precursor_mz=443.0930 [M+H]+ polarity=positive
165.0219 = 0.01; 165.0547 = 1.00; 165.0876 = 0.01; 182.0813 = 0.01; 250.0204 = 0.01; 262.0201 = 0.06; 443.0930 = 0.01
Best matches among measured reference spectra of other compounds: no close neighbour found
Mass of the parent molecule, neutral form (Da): 442.0866
Which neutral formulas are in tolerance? C19H20F6OS2 (-0.6 ppm), C21H19ClN4O3S (-2.1 ppm), C29H15ClN2O (-3.5 ppm); 176 CHNOPSFCl formulas within 5 ppm
What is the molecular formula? C21H19ClN4O3S
In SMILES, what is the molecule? COc1cccc(C(=O)NCCc2csc3nc(-c4ccc(Cl)cc4)nn23)c1OC
Instrument: Orbitrap ID-X
Which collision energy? NCE 30%
